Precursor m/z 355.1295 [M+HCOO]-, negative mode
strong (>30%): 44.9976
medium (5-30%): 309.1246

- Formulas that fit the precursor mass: C8H16F2N8O3 (-0.1 ppm), C18H18N2O3 (-1.4 ppm), C12H19N6O2P (+1.9 ppm), C11H15FN8O2 (+3.5 ppm); 20 CHNOPSFCl formulas within 5 ppm
- From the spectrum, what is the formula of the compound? C18H18N2O3
- Parent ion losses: CH2O2 (formic acid from the adduct) to 309.1246
- Substructures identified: amide, benzene ring, furan
- Compound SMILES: Cc1noc(C)c1CC(=O)NCc1ccc(-c2ccoc2)cc1
- Instrument: Orbitrap ID-X
- Energy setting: NCE 20
